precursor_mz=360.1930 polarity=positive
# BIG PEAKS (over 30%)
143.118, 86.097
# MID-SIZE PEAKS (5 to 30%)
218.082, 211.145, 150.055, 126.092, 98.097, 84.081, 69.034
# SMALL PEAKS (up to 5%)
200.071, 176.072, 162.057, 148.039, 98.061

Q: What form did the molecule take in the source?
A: [M+H]+
Q: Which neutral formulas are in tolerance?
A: C17H30FN3S2 (-2.2 ppm), C10H30N7O3PS (-3.1 ppm), C19H25N3O4 (+3.4 ppm), C13H26N7O3P (+6.3 ppm), C12H30N3O7P (+10.0 ppm); 50 CHNOPSFCl formulas within 10 ppm
Q: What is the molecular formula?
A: C19H25N3O4
Q: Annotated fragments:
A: 218.082 C12H12NO3+; 211.145 C11H19N2O2+; 150.055 C8H8NO2+; 143.118 C7H15N2O+; 126.092 C7H12NO+; 98.097 C6H12N+; 86.097 C5H12N+; 84.081 C5H10N+
Q: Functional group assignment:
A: amide, methoxy, nitrile, benzene ring, piperidine
Q: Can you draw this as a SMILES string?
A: COc1cc(C#N)ccc1OCCCC(=O)NCC(=O)N1CCCCC1
Q: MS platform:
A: Bruker timsTOF Pro 2
Q: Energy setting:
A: 40 eV
Q: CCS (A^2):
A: 182.9
